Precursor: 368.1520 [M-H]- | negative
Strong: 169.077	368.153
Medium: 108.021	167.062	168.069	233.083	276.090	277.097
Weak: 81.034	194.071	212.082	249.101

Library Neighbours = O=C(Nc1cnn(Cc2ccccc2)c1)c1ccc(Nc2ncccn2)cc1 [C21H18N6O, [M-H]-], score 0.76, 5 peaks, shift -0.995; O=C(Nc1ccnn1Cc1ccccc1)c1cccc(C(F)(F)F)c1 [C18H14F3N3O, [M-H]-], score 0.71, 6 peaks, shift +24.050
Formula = C22H19N5O
Fragments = 276.090 C15H10N5O-; 169.077 C11H9N2-; 168.069 C11H8N2-; 167.062 C11H7N2-; 108.021 C4H2N3O-
Neutral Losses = C7H8 (toluene) to 276.090
Smiles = O=C(Nc1ccn(Cc2ccccc2)n1)c1ccc(Nc2ccncc2)cc1
Instrument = Bruker timsTOF Pro 2
Collision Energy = 20/40/60 eV combined
Ccs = 206.1
